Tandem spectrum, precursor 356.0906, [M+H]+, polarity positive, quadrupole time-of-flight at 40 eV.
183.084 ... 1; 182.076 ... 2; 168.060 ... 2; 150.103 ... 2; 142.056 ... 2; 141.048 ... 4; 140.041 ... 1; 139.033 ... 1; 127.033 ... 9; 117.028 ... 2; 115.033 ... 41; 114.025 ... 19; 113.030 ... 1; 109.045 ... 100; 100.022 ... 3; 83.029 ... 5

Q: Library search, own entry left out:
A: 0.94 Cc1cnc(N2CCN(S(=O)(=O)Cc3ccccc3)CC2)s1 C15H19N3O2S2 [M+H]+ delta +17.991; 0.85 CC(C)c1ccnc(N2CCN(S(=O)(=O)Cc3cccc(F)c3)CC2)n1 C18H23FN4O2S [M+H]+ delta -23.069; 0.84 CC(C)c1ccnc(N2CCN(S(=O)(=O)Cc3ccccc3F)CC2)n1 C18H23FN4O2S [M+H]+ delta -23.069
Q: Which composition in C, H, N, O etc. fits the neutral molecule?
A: C15H18FN3O2S2
Q: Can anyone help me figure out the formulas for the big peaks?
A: 115.033 C4H7N2S+; 114.025 C4H6N2S+; 109.045 C7H6F+
Q: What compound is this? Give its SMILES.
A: C1CN(c2nc(C)cs2)CCN1S(=O)(=O)Cc1cccc(F)c1
Q: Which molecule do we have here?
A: 1-[(3-fluorophenyl)methanesulfonyl]-4-(4-methyl-1,3-thiazol-2-yl)piperazine
